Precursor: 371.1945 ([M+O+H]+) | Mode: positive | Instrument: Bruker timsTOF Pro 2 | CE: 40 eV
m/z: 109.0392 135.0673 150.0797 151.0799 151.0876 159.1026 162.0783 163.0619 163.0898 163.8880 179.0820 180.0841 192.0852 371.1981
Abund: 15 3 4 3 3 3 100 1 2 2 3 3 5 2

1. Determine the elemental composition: C17H22N8O
2. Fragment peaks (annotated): 162.0783 C7H8N5+, 150.0797 C6H8N5+, 135.0673 C6H7N4+
3. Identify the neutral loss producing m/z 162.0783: C10H15N3O2
4. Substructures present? lactam, pyrazole
5. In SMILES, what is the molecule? C1CC(=O)N(C)C(c2cnn(C)c2)C1CNc1ccc2nnc(C)n2n1
